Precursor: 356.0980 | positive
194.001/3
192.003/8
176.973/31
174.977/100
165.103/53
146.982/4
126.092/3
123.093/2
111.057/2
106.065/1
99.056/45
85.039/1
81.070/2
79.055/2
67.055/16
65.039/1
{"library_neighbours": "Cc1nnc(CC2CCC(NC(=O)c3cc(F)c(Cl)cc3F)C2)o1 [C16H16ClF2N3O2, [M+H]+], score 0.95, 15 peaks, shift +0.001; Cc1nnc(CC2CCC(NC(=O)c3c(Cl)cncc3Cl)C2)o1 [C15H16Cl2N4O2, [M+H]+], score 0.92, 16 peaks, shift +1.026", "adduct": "[M+H]+", "candidate_formulas": "C16H16ClF2N3O2 (+2.3 ppm), C8H21Cl2F2N7S (-4.8 ppm), C16H18FNO5S (+4.9 ppm), C17H11F2N5O2 (+7.4 ppm); 101 CHNOPSFCl formulas within 10 ppm", "formula": "C16H16ClF2N3O2", "precursor_ion": "C16H17ClF2N3O2+", "smiles": "Cc1nnc(CC2CCC(NC(=O)c3ccc(F)c(Cl)c3F)C2)o1", "instrument": "Bruker timsTOF Pro 2", "collision_energy": "40 eV", "ccs": "178.6"}
